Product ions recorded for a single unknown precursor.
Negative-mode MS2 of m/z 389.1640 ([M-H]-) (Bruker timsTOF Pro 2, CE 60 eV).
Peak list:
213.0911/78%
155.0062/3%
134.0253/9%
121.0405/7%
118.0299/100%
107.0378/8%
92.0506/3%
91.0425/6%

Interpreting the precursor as [M-H]- gives M = 389.1640 + 1.0073, i.e. 390.1713 Da.
112 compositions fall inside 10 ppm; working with C19H26N4O3S (-3.3 ppm; RDBE 9).
MS2 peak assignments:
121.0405 C6H5N2O-, loss of C13H20N2O2S
118.0299 C7H4NO-, loss of C12H21N3O2S
91.0425 C6H5N-, loss of C13H20N3O3S
Fragments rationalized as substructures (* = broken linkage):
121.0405 *C(=O)Cn1cc(C)cn1
118.0299 *C(=O)Nc1ccc(*)cc1
91.0425 *Nc1ccc(*)cc1
The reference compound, Cc1cnn(CC(=O)Nc2ccc(S(=O)(=O)N(C)C3CCCCC3)cc2)c1, has the formula C19H26N4O3S.
